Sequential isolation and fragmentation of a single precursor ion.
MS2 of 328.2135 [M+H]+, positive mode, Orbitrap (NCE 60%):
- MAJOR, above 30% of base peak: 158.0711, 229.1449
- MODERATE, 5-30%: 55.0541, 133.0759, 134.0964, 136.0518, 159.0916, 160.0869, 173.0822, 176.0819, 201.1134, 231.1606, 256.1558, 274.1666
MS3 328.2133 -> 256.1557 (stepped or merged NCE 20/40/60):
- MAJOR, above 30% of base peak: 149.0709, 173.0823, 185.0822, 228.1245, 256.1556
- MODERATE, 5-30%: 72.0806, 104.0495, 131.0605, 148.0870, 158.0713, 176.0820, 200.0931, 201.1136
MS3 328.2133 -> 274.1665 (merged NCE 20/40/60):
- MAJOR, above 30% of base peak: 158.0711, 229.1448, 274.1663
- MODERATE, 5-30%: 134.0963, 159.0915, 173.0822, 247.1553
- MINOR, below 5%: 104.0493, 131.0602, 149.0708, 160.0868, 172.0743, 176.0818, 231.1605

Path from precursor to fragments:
C18H26N5O+ -(C4H8O)-> C14H18N5+
C18H26N5O+ -(C4H6)-> C14H20N5O+
1. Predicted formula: C18H25N5O
2. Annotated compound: N-(CYCLOPROPYLMETHYL)-4-(DIETHYLAMINO)-5,7-DIMETHYLPYRIDO[2,3-D]PYRIMIDINE-2-CARBOXAMIDE
3. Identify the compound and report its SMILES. CCN(CC)c1nc(C(=O)NCC2CC2)nc2nc(C)cc(C)c12
